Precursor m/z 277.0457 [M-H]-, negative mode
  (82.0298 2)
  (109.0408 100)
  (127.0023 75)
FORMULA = C13H11FN2O2S
GROUPS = amide, thioether, benzene ring, pyridine, aryl fluoride
SMILES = O=C(CSc1ccc(F)cc1)Nc1ncccc1O
INSTRUMENT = Bruker timsTOF Pro 2
COLLISION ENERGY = 40 eV
CCS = 159.3
